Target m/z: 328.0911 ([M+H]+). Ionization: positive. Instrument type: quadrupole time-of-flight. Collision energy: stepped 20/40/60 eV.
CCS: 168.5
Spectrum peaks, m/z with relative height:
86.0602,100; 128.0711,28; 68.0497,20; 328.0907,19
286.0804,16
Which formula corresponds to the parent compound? C14H12F3N3O3. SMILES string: CC(=O)N1CC(O)CC1c1nc(-c2cc(F)c(F)c(F)c2)no1.
